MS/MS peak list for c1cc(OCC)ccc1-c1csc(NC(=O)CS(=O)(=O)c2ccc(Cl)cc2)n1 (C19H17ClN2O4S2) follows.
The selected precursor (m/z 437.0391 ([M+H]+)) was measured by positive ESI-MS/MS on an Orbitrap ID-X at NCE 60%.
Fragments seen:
s (> 30 %): 192.0351 [C9H8N2OS+] 193.0429 [C9H9N2OS+] 220.0666 [C11H12N2OS+] 221.0744 [C11H13N2OS+]
m (5–30 %): 129.0101 134.0601 139.0057 150.0132 151.0211 166.0322 174.9617 [C6H4ClO2S+] 191.0272 [C9H7N2OS+] 219.0224 [C10H7N2O2S+] 219.0714 247.0535 [C12H11N2O2S+]
w (≤ 5 %): 216.0355
